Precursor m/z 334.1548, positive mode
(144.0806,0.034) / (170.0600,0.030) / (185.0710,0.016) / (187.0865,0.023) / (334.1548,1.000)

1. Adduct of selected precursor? [M+H]+
2. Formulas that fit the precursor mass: C20H19N3O2 (-0.6 ppm), C12H21ClFN7O (-1.5 ppm), C15H19F4N3O (+3.3 ppm), C13H16FN9O (+4.0 ppm); 23 CHNOPSFCl formulas within 5 ppm
3. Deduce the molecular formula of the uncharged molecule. C20H19N3O2
4. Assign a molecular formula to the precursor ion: C20H20N3O2+
5. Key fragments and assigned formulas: 170.0600 C11H8NO+; 144.0806 C10H10N+
6. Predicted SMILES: CCOc1ccccc1C=NNC(=O)c1cc2ccccc2nc1C
7. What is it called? N'-(2-ethoxybenzylidene)-2-methyl-3-quinolinecarbohydrazide
8. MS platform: Orbitrap ID-X
9. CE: NCE 20
